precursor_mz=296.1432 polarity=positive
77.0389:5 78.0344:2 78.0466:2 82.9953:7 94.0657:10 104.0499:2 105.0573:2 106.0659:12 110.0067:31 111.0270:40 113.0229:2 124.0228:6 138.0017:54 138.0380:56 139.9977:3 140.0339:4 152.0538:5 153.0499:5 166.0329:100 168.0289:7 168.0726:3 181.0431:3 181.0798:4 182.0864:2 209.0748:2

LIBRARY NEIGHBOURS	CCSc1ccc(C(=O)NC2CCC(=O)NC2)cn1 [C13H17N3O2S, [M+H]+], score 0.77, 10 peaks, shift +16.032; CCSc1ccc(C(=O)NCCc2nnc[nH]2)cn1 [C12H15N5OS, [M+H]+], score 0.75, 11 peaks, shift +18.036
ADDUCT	[M+H]+
NEUTRAL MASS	295.1354
FORMULA	C14H21N3O2S
FRAGMENTS	166.0329 C8H8NOS+; 138.0380 C7H8NS+; 138.0017 C6H4NOS+
NAME	2-{1-[2-(ethylsulfanyl)pyridin-4-yl]-N-methylformamido}-N-propylacetamide
SMILES	CCCNC(=O)CN(C)C(=O)c1ccnc(SCC)c1
INSTRUMENT	Bruker timsTOF Pro 2
COLLISION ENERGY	40 eV
CCS	173.4
